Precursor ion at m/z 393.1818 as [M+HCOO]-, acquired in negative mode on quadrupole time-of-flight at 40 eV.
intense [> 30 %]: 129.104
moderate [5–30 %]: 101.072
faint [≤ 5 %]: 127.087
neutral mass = 348.1831
formula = C14H28N4O4S
fragments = 129.104 C6H13N2O-; 127.087 C6H11N2O-; 101.072 C4H9N2O-
smiles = CCNC(=O)CN(CC)C(=O)NCC1CCN(S(C)(=O)=O)CC1
